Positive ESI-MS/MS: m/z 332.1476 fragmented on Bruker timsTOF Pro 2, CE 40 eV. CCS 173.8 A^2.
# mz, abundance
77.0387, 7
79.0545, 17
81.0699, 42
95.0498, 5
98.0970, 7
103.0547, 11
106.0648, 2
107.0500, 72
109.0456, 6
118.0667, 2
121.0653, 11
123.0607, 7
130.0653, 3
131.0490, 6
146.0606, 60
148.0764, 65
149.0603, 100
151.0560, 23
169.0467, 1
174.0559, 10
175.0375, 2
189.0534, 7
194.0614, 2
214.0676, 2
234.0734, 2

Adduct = [M+H]+
Neutral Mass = 331.1395
Precursor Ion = C16H21F3NO3+
Fragments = 121.0653 C8H9O+; 81.0699 C6H9+; 79.0545 C6H7+
Diagnostic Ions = 77.0387 = phenyl
Formula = C16H20F3NO3
Rdbe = 6
Groups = amide, alcohol, benzene ring, trifluoromethyl
Smiles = O=C(CCc1ccccc1OC(F)(F)F)NC1CCC(O)CC1
